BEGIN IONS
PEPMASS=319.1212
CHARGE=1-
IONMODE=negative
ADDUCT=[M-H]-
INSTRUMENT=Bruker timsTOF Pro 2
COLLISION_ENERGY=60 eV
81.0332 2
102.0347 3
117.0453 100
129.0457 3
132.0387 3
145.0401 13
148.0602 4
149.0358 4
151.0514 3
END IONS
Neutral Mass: 320.1285
Precursor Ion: C15H16FN4O3-
Fragments: 149.0358 C7H5N2O2-; 145.0401 C8H5N2O-; 129.0457 C8H5N2-; 117.0453 C7H5N2-
Formula: C15H17FN4O3
Rdbe: 9
Groups: amide; lactam; tertiary amine; benzene ring; pyrrolidine
Smiles: NC(=O)C1CC(F)CN1CC(=O)N1CC(=O)Nc2ccccc21
